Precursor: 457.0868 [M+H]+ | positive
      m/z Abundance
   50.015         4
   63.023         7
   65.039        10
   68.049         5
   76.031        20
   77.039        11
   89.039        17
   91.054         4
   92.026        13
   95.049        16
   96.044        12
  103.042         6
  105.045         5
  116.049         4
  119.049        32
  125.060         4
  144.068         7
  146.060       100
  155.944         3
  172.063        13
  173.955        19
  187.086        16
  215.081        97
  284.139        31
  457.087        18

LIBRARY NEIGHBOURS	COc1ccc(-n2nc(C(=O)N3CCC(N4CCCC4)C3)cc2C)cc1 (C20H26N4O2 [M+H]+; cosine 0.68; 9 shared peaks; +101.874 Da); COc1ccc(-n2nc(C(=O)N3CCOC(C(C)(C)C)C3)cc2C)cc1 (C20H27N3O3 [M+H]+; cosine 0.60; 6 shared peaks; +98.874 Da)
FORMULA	C21H21BrN4O3
FRAGMENTS	284.139 C16H18N3O2+, 215.081 C12H11N2O2+, 146.060 C9H8NO+, 119.049 C8H7O+, 76.031 C6H4+
SMILES	C(=O)(c1cc(-c2cccc(OC)c2)nn1C)N1CCC(Oc2ncccc2Br)C1
INSTRUMENT	Orbitrap ID-X, MSn scans merged into one pseudo-MS2
COLLISION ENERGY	merged NCE 20/30/40/60
